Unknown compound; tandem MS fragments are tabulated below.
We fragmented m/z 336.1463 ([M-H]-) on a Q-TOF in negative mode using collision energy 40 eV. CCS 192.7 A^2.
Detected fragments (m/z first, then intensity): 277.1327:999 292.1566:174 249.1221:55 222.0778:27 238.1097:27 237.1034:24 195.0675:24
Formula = C18H19N5O2
Name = 6-{2-[1-(cyclopropylmethyl)-1H-pyrazol-5-yl]ethenyl}-1,3-dimethyl-1H-pyrazolo[3,4-b]pyridine-4-carboxylic acid
Smiles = Cc1nn(C)c2nc(C=Cc3ccnn3CC3CC3)cc(C(=O)O)c12
